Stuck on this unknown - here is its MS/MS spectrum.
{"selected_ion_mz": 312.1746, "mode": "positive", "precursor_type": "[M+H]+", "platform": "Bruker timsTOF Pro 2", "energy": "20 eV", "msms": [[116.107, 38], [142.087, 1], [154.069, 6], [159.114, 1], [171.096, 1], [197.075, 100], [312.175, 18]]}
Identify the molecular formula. C15H25N3O2S. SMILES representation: CC1CCN(C(=O)NCCc2nc(CC)c(C)s2)C1CO.
